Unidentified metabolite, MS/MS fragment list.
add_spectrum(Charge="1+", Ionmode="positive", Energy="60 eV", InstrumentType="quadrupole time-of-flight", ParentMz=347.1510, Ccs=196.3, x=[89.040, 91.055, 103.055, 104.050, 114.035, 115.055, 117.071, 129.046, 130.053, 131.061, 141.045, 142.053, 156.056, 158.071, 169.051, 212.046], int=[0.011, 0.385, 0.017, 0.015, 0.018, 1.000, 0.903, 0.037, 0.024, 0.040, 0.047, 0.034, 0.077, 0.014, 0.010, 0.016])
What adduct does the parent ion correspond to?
[M+H]+
Neutral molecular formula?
C20H18N4O2
Chemical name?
1-[4-(1-phenylcyclopropaneamido)phenyl]-1H-pyrazole-3-carboxamide
Structural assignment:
NC(=O)c1ccn(-c2ccc(NC(=O)C3(c4ccccc4)CC3)cc2)n1
